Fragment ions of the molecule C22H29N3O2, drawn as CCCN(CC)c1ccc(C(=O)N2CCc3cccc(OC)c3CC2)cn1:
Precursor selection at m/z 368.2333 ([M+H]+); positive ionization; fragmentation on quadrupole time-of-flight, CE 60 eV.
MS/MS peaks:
78.0338|7 "C5H4N+",82.0652|4 "C5H8N+",93.0450|13 "C5H5N2+",94.0654|8,106.0289|7 "C6H4NO+",121.0400|31 "C6H5N2O+",121.0765|8 "C7H9N2+",122.0843|8 "C7H10N2+",123.0559|10,149.0716|100 "C8H9N2O+",150.0695|21,151.0856|18 "C8H11N2O+",162.0930|6 "C10H12NO+",163.0874|37 "C9H11N2O+",164.1311|5 "C10H16N2+",176.1072|5 "C11H14NO+",178.0982|31 "C9H12N3O+",191.1186|7 "C11H15N2O+",192.1143|7 "C10H14N3O+",220.1448|11 "C12H18N3O+"
Ion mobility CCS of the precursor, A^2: 193.6
